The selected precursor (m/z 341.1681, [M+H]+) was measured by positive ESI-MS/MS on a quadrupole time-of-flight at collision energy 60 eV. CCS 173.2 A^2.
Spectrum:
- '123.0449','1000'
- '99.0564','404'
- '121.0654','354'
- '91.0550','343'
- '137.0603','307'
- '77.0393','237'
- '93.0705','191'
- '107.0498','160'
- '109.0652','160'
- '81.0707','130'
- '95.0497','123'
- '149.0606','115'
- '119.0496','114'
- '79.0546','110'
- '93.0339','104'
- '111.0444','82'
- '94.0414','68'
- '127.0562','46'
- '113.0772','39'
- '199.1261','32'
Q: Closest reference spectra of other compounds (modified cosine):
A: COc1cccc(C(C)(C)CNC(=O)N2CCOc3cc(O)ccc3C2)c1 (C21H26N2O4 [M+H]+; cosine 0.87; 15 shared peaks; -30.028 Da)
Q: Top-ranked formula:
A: C17H22F2N2O3
Q: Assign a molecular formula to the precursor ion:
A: C17H23F2N2O3+
Q: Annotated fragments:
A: 109.0652 C7H9O+, 99.0564 C4H7N2O+, 81.0707 C6H9+
Q: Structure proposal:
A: O=C(NCC1CCCCC1(F)F)N1CCOc2cc(O)ccc2C1
